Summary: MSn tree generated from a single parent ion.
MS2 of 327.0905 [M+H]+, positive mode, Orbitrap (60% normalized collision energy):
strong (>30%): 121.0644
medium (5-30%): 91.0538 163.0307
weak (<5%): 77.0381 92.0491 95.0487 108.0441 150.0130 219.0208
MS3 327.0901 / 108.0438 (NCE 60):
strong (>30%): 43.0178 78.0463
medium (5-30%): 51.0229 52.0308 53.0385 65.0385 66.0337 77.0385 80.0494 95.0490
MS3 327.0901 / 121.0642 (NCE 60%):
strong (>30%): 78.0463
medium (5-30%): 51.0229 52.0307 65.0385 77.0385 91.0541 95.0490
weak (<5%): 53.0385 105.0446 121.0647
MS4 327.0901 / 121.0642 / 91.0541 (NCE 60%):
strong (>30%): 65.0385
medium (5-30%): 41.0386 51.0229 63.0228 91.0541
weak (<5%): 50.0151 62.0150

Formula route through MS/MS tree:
C16H15N4O2S+, minus C8H6N4OS gives C8H9O+, minus CH2O gives C7H7+
formula: C16H14N4O2S
smiles: COc1ccc(Cc2nn3c(-c4ccoc4C)nnc3s2)cc1
